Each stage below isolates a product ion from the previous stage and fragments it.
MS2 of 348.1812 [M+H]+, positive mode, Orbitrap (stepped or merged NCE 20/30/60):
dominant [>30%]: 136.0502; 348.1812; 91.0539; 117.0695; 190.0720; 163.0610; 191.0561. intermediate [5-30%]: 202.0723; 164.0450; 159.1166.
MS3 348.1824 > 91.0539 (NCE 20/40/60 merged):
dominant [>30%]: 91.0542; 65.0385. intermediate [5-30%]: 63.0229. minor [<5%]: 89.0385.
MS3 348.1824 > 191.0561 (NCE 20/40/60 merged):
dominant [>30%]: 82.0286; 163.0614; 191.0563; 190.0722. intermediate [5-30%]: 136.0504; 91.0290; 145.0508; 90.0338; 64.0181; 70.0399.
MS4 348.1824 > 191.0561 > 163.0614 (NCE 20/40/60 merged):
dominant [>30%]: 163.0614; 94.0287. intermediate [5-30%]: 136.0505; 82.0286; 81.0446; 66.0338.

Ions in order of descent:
C20H22N5O+ -(C13H15N5O)-> C7H7+
1. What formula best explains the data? C20H21N5O
2. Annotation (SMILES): CC1CCC(c2ccccc2)N(C(=O)c2cccc(-n3cncn3)n2)C1
